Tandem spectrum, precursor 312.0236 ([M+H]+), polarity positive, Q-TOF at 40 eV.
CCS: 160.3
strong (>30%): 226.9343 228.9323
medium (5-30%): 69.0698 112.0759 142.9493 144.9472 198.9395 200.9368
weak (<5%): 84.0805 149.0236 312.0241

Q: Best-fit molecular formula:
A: C13H14BrNO3
Q: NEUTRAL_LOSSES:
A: C5H11N (piperidine) to 226.9343
Q: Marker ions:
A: 84.0805 = tetrahydropyridinium (piperidine type)
Q: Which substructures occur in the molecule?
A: amide, benzene ring, piperidine, aryl bromide
Q: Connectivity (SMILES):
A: O=C(c1cc(Br)c2c(c1)OCO2)N1CCCCC1
Q: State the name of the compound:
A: 1-(7-bromo-1,3-dioxaindane-5-carbonyl)piperidine
